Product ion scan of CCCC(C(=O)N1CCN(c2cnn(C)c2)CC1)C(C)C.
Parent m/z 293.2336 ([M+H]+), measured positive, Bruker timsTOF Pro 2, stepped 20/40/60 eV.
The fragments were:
83.061 0.04 C4H7N2+ / 95.061 0.04 C5H7N2+ / 99.117 0.09 C7H15+ / 108.056 0.03 C5H6N3+ / 124.087 0.13 C6H10N3+ / 150.104 0.03 C8H12N3+ / 167.130 1.00 C8H15N4+ / 293.234 0.04 C16H29N4O+
Ion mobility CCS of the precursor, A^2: 176.2
